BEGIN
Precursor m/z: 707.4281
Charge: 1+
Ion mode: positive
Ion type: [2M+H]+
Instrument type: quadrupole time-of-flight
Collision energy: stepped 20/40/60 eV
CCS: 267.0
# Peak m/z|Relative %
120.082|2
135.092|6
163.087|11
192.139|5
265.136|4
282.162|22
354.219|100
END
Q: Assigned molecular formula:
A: C21H27N3O2
Q: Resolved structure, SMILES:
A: CC1(C)COC(c2ccccc2)CN1C(=O)Cc1n[nH]c2c1CCCC2
Q: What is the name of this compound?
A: 1-(5,5-dimethyl-2-phenylmorpholin-4-yl)-2-(4,5,6,7-tetrahydro-1H-indazol-3-yl)ethan-1-one
